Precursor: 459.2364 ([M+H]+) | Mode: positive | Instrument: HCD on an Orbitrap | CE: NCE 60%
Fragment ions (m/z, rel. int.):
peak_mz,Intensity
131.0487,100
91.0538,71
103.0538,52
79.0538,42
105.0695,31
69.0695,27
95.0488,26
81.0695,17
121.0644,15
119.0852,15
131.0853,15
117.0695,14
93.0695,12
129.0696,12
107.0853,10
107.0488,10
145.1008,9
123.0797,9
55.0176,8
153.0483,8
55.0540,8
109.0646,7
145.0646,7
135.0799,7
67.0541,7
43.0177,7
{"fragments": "131.0487 C9H7O+; 105.0695 C8H9+; 103.0538 C8H7+; 91.0538 C7H7+; 79.0538 C6H7+", "formula": "C26H34O7", "groups": "carboxylic acid, ester, methoxy, epoxide, prenyl", "smiles": "COC1C(OC(=O)C=CC=CC=CC=CC(=O)O)CCC2(CO2)C1C1(C)OC1CC=C(C)C", "name": "fumagillin"}
